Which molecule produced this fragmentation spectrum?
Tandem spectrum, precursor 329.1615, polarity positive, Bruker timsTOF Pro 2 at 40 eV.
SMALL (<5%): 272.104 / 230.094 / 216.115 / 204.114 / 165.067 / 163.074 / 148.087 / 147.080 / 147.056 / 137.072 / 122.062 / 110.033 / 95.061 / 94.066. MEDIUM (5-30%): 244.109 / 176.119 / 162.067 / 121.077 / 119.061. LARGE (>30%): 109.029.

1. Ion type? [M+H]+
2. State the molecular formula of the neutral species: C17H20N4O3
3. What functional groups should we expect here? amide, lactam, furan, pyrazole
4. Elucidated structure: Cc1ccoc1C(=O)NC1CC(=O)N(C2CC2)C1c1ccnn1C
